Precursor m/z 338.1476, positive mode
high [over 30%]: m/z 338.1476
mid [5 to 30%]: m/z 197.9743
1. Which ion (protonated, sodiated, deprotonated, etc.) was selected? [M+Na]+
2. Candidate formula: C17H21N3O3
3. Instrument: Orbitrap ID-X
4. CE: 20% (normalized)
